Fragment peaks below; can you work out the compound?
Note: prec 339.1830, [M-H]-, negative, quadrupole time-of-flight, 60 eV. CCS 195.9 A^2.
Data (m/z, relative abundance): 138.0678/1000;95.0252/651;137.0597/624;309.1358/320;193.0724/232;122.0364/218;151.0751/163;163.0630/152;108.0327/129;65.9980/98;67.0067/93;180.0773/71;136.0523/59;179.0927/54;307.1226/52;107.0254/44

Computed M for [M-H]-: 339.1830 + 1.0073 = 340.1903
formula_candidates=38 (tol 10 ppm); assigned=C19H24N4O2; error=+1.0 ppm; rdbe=10
Fragment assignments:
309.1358 C17H17N4O2-, loss of C2H6
193.0724 C8H9N4O2-, loss of C11H14
138.0678 C6H8N3O-, loss of C13H15NO
122.0364 C5H4N3O-, loss of C14H19NO
95.0252 C4H3N2O-, loss of C15H20N2O
Note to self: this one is CCc1ccc(C2CCN(C(=O)c3cc(O)nc(N(C)C)n3)C2)cc1, C19H24N4O2.
